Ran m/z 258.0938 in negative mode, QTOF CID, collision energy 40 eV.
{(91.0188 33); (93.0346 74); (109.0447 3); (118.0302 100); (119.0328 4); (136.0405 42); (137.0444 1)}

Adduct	[M-H]-
Formula	C15H14FNO2
Fragments	136.0405 C7H6NO2-; 118.0302 C7H4NO-; 93.0346 C6H5O-
Smiles	O=C(NCCc1ccc(F)cc1)c1ccccc1O
Name	N-[2-(4-fluorophenyl)ethyl]-2-hydroxybenzamide
